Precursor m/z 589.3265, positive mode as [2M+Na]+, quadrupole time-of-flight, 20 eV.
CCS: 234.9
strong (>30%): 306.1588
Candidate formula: C17H21N3O
Molecular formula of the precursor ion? C34H42N6NaO2+
Which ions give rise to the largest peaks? 306.1588 C17H21N3NaO+
